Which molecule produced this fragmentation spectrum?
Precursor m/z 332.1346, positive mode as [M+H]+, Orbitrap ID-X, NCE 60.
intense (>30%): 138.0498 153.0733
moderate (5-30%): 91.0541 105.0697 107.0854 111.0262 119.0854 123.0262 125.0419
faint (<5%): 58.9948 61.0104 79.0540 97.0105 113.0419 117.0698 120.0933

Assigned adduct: [M+H]+. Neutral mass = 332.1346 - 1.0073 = 331.1273 Da.
formula_candidates=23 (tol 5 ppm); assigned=C15H25NO3S2; error=-0.8 ppm; rdbe=4
What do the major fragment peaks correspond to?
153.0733 C9H13S+, loss of C6H13NO3S
138.0498 C8H10S+, loss of C7H16NO3S
125.0419 C7H9S+, loss of C8H17NO3S
123.0262 C7H7S+, loss of C8H19NO3S
111.0262 C6H7S+, loss of C9H19NO3S
79.0540 C6H7+, loss of C9H19NO3S2
58.9948 C2H3S+, loss of C13H23NO3S
Conclusion: 4-({[(5-tert-butylthiophen-2-yl)methyl]amino}methyl)-4-hydroxy-1lambda6-thiane-1,1-dione, C15H25NO3S2, CC(C)(C)c1ccc(CNCC2(O)CCS(=O)(=O)CC2)s1.
